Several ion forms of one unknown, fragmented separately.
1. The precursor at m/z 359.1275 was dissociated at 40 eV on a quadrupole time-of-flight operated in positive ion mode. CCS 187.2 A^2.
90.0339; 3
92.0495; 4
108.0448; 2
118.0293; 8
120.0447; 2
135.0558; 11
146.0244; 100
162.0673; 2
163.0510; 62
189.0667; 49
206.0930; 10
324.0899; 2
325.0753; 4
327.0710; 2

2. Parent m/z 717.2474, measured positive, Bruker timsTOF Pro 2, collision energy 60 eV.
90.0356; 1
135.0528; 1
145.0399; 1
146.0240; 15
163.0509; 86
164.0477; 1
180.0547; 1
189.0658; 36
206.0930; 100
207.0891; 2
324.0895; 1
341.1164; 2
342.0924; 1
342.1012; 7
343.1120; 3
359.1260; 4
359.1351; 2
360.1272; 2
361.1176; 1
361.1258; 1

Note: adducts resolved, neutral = 358.1202 from 359.1275 as [M+H]+, 358.1201 from 717.2474 as [2M+H]+.
State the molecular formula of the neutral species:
C18H19ClN4O2
Give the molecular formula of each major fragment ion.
from the [M+H]+ precursor, 206.0930 C10H12N3O2+; 189.0667 C10H9N2O2+; 163.0510 C8H7N2O2+; 146.0244 C8H4NO2+; 135.0558 C7H7N2O+
Structure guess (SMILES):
NC(=O)Nc1cccc(C(=O)N2CCNCC2c2cccc(Cl)c2)c1
